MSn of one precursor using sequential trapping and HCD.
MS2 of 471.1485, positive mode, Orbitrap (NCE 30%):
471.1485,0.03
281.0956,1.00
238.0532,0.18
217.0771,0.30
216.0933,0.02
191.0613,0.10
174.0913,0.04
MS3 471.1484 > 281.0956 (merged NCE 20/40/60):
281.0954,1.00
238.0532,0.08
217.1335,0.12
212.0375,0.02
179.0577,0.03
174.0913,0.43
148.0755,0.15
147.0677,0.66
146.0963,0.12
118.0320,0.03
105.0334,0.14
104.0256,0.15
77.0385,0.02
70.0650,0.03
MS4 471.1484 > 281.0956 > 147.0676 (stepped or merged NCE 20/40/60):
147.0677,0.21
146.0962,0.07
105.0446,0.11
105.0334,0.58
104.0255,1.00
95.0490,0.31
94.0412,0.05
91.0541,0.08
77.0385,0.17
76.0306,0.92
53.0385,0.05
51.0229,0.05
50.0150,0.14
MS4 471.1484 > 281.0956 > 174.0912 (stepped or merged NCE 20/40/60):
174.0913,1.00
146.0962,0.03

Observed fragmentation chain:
C23H24FN4O4S+ -(C10H7FN2O)-> C13H17N2O3S+ -(C4H8NO2S)-> C9H9NO+
adduct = [M+H]+
formula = C23H23FN4O4S
smiles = O=C(NCCn1nc(-c2ccc(F)cc2)ccc1=O)c1ccc(S(=O)(=O)N2CCCC2)cc1
